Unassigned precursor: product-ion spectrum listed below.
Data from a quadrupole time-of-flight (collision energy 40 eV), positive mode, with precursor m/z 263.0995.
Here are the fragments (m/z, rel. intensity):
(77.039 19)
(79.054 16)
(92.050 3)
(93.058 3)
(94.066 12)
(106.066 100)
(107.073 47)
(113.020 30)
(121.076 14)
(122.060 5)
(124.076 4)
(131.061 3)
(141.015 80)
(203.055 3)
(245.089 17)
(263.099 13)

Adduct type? [M+H]+. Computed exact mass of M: 262.0918. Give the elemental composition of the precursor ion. C14H13F2N2O+. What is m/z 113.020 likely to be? C6H3F2+. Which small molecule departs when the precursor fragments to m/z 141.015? C7H10N2. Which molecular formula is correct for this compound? C14H12F2N2O. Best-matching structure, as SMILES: Cc1ccc(CNC(=O)c2cc(F)cc(F)c2)cn1. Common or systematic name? 3,5-difluoro-N-[(6-methylpyridin-3-yl)methyl]benzamide.
